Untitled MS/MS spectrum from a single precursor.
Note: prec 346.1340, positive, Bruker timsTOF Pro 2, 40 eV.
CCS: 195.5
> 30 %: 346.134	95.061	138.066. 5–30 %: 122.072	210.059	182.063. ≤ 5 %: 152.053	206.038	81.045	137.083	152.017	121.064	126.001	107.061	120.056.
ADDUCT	[M+H]+
FORMULA	C16H19N5O2S
SMILES	Cc1nc(C2CCCOC2)sc1-c1nc(Cc2cncn2C)no1
